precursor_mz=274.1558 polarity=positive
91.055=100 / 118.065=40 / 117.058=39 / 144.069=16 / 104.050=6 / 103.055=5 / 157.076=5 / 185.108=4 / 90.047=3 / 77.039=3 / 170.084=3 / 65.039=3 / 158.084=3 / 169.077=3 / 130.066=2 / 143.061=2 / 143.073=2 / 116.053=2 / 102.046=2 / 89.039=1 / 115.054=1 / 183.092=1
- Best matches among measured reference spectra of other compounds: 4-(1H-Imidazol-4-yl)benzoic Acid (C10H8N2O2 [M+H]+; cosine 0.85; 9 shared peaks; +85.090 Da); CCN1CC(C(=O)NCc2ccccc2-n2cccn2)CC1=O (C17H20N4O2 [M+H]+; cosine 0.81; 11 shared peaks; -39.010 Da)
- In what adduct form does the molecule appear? [M+H]+
- Top-ranked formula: C15H19N3O2
- What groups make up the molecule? amide; methoxy; benzene ring; imidazole
- Annotated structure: CCC(NC(=O)COC)c1nc(-c2ccccc2)c[nH]1
- Annotated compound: 2-methoxy-N-[1-(4-phenyl-1H-imidazol-2-yl)propyl]acetamide
- Instrument: Bruker timsTOF Pro 2
- Which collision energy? 60 eV
- Collision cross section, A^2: 168.0
